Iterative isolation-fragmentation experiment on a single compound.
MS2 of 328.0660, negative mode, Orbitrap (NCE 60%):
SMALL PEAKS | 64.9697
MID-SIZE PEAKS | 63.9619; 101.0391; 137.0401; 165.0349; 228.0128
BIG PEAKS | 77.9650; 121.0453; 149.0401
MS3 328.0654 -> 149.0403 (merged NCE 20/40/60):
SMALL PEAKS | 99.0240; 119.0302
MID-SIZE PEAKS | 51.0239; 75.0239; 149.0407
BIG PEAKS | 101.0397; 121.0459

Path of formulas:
C14H15FNO5S- -(C5H9NO4S)-> C9H6FO-
Adduct	[M-H]-
Formula	C14H16FNO5S
Smiles	o1c(S(=O)(=O)NC(C(=O)O)C(C)C)c(C)c2cc(F)ccc12
